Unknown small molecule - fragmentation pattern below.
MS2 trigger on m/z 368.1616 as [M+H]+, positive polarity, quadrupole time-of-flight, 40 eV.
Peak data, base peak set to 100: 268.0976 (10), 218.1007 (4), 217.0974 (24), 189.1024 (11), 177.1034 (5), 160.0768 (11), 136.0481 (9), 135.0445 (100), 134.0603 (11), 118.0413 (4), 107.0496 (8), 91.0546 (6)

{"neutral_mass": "367.1532", "fragments": "268.0976 C16H14NO3+, 217.0974 C12H13N2O2+, 189.1024 C11H13N2O+, 160.0768 C10H10NO+, 135.0445 C8H7O2+, 134.0603 C8H8NO+, 107.0496 C7H7O+, 91.0546 C7H7+", "diagnostic_ions": "91.0546 = benzyl/tropylium", "formula": "C20H21N3O4", "smiles": "Cc1ccc(O)c(C(=O)NCc2ccc(C(=O)N3CCNC(=O)C3)cc2)c1", "name": "2-hydroxy-5-methyl-N-{[4-(3-oxopiperazine-1-carbonyl)phenyl]methyl}benzamide"}
